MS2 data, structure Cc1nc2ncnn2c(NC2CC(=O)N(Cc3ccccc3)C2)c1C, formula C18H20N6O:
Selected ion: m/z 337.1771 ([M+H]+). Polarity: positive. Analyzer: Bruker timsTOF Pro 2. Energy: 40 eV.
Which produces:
ABUNDANT, over 30% | 91.054 / 164.094
LESS ABUNDANT, 5 to 30% | 190.073 / 337.176 / 109.051
LOW ABUNDANCE, up to 5% | 174.091 / 122.072 / 81.045 / 149.083 / 204.112 / 295.166
CCS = 177.2
